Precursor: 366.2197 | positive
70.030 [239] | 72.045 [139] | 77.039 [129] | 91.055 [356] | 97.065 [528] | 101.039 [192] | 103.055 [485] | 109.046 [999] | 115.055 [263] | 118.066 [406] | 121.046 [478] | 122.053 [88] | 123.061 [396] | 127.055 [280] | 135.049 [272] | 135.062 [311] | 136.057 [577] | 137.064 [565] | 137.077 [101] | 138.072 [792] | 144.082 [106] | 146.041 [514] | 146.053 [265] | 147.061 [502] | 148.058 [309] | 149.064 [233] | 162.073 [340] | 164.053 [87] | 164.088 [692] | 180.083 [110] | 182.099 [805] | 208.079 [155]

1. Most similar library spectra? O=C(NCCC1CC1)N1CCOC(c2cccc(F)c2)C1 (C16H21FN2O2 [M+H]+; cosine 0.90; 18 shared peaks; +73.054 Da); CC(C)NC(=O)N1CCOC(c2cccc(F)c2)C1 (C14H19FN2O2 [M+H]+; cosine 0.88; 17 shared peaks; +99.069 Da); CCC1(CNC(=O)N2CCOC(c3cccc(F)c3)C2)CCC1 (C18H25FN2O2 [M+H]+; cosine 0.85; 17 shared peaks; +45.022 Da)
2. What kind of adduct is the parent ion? [M+H]+
3. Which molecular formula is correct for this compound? C19H28FN3O3
4. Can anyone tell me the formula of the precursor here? C19H29FN3O3+
5. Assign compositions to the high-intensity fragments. 182.099 C10H13FNO+; 138.072 C8H9FN+; 109.046 C7H6F+
6. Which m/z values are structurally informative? 109.046 = fluorobenzyl; 91.055 = benzyl/tropylium
7. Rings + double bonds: 7
8. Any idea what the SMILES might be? CN(C)C1(CNC(=O)N2CCOC(c3cccc(F)c3)C2)CCOCC1
9. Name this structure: N-{[4-(dimethylamino)oxan-4-yl]methyl}-2-(3-fluorophenyl)morpholine-4-carboxamide
10. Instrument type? Bruker timsTOF Pro 2
11. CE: 60 eV
12. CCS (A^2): 187.8
